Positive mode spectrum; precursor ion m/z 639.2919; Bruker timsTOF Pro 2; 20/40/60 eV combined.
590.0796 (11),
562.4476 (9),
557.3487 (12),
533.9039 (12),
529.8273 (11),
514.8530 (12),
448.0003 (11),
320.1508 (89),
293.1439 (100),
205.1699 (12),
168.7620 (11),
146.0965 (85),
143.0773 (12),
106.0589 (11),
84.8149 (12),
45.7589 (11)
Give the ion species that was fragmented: [2M+H]+
So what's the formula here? C18H17N5O
Precursor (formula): C36H35N10O2+
Major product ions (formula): 320.1508 C18H18N5O+; 146.0965 C10H12N+
Hydrogen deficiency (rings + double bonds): 13
What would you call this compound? 1-[4-(1H-1,2,3,4-tetrazol-1-yl)benzoyl]-2,3,4,5-tetrahydro-1H-1-benzazepine
Top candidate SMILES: C1CCc2ccccc2N(C(=O)c2ccc(-n3cnnn3)cc2)C1
